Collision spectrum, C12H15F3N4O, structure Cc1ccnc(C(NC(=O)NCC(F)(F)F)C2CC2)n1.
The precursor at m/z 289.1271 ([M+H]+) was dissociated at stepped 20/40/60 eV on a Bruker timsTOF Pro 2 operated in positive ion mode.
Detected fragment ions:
strong (>30%): 132.069 147.093
medium (5-30%): 131.061 145.077 164.119 [C9H14N3+]
weak (<5%): 122.072 190.098 [C10H12N3O+] 289.128 [C12H16F3N4O+]
